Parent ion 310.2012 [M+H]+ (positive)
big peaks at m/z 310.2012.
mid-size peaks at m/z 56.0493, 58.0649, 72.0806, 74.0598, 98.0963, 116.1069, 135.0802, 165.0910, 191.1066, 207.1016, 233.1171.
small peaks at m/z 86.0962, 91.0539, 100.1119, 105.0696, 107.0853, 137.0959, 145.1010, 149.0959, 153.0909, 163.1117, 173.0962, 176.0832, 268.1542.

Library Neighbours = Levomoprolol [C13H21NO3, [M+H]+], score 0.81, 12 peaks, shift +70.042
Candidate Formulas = C17H27NO4 (-0.3 ppm), C15H29F2NOS (+0.4 ppm), C10H27N7O2S (-2.5 ppm), C14H28FNO5 (-4.0 ppm); 9 CHNOPSFCl formulas within 5 ppm
Formula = C17H27NO4
Fragments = 191.1066 C12H15O2+; 116.1069 C6H14NO+; 56.0493 C3H6N+
Smiles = CC(=O)Oc1c(C)cc(OCC(O)CNC(C)C)c(C)c1C
Name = Metipranolol
Instrument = Orbitrap ID-X
Collision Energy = merged NCE 20/30/60
